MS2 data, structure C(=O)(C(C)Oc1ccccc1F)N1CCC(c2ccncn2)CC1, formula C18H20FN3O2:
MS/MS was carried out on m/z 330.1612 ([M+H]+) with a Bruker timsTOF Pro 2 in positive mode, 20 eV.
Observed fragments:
120.069:8[C7H8N2+] 139.056:11[C8H8FO+] 162.103:24[C9H12N3+] 164.118:14[C9H14N3+] 190.134:17[C11H16N3+] 218.129:8[C12H16N3O+] 219.137:19 330.162:100[C18H21FN3O2+]
Collision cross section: 176.2
